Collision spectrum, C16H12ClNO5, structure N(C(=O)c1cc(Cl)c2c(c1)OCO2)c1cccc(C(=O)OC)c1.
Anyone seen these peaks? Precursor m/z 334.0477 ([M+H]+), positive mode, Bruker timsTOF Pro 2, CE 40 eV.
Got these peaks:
INTENSE (30-100%):
182.9850 [C8H4ClO3+]
MODERATE (5-30%):
154.9900 [C7H4ClO2+] 302.0218 [C15H9ClNO4+] 216.0213 [C12H7ClNO+] 99.0001 [C5H4Cl+]
FAINT (0-5%):
135.0449 [C8H7O2+] 150.0556 [C8H8NO2+] 188.0259 239.0585
